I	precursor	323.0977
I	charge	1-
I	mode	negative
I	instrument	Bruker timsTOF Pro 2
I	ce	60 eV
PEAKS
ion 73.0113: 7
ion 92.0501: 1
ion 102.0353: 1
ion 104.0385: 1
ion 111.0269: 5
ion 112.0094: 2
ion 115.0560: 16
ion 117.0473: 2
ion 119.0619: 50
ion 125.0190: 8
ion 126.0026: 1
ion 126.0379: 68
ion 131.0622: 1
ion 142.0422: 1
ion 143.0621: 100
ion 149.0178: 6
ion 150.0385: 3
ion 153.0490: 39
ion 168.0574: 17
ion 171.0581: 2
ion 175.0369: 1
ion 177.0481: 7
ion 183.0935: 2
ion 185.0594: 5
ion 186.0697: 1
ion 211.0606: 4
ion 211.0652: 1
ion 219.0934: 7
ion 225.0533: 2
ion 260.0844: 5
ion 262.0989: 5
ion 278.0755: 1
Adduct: [M-H]-
Neutral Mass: 324.1045
Precursor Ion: C17H15N4OS-
Fragments: 168.0574 C10H6N3-; 153.0490 C7H9N2S-; 143.0621 C9H7N2-; 126.0379 C6H8NS-; 125.0190 C5H5N2S-
Formula: C17H16N4OS
Rdbe: 12
Groups: amide; benzene ring; pyrazole; thiazole
Smiles: c1cccc(-c2cc(C(=O)Nc3nc4c(s3)CCCC4)n[nH]2)c1
